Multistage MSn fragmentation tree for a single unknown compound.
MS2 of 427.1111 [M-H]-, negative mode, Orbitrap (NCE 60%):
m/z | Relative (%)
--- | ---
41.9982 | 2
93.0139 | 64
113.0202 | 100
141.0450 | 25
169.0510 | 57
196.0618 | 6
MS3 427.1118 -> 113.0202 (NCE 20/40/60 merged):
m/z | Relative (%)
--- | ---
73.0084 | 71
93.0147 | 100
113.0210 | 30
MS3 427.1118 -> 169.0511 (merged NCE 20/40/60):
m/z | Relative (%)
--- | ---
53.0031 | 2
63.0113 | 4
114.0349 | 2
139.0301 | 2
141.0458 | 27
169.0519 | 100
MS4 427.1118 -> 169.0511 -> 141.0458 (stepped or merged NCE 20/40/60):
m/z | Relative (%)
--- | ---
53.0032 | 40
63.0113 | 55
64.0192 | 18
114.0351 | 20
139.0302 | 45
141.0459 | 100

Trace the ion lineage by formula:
C23H13F2N6O- -(C17H10N6O)-> C6H3F2-
Deduce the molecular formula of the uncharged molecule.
C23H14F2N6O
Best-matching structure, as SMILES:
O=C(Nc1cccc(-c2ccc3nnc(-c4ccncc4)n3n2)c1)c1c(F)cccc1F
